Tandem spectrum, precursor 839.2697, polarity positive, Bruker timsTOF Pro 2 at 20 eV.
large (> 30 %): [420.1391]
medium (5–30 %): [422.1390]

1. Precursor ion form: [2M+H]+
2. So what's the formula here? C23H21N3O3S
